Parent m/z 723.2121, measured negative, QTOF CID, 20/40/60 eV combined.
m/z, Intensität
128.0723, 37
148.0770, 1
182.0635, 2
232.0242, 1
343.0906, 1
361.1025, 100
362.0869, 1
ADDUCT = [2M-H]-
FORMULA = C18H19FN2O3S
PRECURSOR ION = C36H37F2N4O6S2-
FRAGMENTS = 128.0723 C6H10NO2-
SMILES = O=C(O)C1CCCCN1C(=O)Cc1csc(Cc2ccc(F)cc2)n1
